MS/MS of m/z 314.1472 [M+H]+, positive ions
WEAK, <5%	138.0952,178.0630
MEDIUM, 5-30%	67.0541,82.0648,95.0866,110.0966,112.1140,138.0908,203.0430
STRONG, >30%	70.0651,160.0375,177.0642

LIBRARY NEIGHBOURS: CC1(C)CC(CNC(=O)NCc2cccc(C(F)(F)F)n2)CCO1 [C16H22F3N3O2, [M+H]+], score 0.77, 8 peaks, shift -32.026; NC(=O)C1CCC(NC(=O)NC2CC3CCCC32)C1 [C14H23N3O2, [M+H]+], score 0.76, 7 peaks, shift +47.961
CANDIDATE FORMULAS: C15H18F3N3O (-0.9 ppm), C11H24ClN3O5 (-1.7 ppm), C8H21FN7O3P (-9.0 ppm); 34 CHNOPSFCl formulas within 10 ppm
FORMULA: C15H18F3N3O
FRAGMENTS: 203.0430 C8H6F3N2O+, 177.0642 C7H8F3N2+, 160.0375 C7H5F3N+, 138.0908 C8H12NO+, 70.0651 C4H8N+
SMILES: O=C(NCc1cccc(C(F)(F)F)n1)NCC1CC1C1CC1
INSTRUMENT: Bruker timsTOF Pro 2
COLLISION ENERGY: 40 eV
CCS: 166.0
